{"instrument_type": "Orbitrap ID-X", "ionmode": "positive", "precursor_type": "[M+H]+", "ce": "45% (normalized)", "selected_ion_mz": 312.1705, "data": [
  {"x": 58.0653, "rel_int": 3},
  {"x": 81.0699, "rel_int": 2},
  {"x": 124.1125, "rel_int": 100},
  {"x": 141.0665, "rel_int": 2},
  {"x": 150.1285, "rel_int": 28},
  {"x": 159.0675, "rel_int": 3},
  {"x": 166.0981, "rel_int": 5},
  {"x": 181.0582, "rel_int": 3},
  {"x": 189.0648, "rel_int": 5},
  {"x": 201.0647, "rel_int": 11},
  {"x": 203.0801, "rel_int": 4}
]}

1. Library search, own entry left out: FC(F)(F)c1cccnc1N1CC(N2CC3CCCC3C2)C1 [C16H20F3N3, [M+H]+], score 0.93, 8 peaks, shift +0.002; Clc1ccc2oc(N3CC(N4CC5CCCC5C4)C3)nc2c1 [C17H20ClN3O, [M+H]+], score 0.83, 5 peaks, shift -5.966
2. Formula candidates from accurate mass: C18H21N3O2 (-0.5 ppm), C15H25ClF3N (+1.5 ppm), C11H18FN9O (+4.5 ppm); 13 CHNOPSFCl formulas within 5 ppm
3. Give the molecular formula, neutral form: C18H21N3O2
4. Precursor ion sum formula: C18H22N3O2+
5. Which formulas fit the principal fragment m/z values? 189.0648 C10H9N2O2+
6. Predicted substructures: imide; benzene ring; pyrazole
7. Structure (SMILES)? CCc1ccc(N2C(=O)CC(Cn3nc(C)cc3C)C2=O)cc1
